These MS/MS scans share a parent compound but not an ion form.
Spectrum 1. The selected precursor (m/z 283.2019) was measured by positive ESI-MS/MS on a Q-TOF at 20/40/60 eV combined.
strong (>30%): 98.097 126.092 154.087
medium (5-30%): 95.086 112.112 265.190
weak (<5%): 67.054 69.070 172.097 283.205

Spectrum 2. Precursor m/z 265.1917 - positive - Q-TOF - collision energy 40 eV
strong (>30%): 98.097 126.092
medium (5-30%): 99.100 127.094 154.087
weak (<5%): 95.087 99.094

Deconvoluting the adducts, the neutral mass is 282.1946 from 283.2019 as [M+H]+; 282.1950 from 265.1917 as [M+H-H2O]+.
Q: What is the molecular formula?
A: C15H26N2O3
Q: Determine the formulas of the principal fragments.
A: from the [M+H-H2O]+ precursor, 154.087 C8H12NO2+; 126.092 C7H12NO+; 98.097 C6H12N+
Q: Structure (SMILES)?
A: O=C(CN1CCCCCC1=O)NCC1CCCCC1O
